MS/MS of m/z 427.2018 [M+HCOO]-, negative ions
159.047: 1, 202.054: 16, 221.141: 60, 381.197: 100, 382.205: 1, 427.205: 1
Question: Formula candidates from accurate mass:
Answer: C16H32F2N4S2 (-0.1 ppm), C18H30N4O3S (-0.7 ppm), C19H23FN8 (+1.6 ppm); 59 CHNOPSFCl formulas within 10 ppm
Question: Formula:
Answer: C18H30N4O3S
Question: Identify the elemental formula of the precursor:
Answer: C19H31N4O5S-
Question: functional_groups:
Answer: sulfone, urea, pyrazole
Question: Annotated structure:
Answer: Cc1cc(NC(=O)NC2CCCCC2S(C)(=O)=O)nn1C1CCCCC1
Question: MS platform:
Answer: Bruker timsTOF Pro 2
Question: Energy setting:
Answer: 20 eV
Question: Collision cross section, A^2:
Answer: 215.1
